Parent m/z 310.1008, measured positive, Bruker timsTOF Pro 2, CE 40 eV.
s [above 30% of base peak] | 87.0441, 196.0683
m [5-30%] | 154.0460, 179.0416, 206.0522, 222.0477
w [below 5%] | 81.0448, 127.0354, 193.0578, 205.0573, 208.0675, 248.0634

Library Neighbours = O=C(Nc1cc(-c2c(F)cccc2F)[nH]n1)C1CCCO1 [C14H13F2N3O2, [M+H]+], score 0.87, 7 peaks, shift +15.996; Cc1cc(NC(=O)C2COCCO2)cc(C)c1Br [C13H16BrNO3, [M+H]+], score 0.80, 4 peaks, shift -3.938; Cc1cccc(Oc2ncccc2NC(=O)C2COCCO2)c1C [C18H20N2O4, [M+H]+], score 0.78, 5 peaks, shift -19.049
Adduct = [M+H]+
Candidate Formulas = C14H13F2N3O3 (+3.3 ppm), C9H14ClF2N7O (+6.1 ppm), C11H17F2N3O3S (-7.6 ppm); 49 CHNOPSFCl formulas within 10 ppm
Formula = C14H13F2N3O3
Smiles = O=C(Nc1cc(-c2c(F)cccc2F)[nH]n1)C1COCCO1
